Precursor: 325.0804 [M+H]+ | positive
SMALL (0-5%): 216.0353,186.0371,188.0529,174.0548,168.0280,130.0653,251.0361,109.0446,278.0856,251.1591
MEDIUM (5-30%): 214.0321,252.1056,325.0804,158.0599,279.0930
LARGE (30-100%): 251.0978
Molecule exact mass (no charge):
324.0733
Which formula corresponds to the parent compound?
C18H13FN2OS
Rings/DBs:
13
Tentative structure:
O=C1CSC(c2ccc3ccccc3n2)N1c1ccc(F)cc1
Which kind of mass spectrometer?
Orbitrap ID-X
CE:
NCE 30
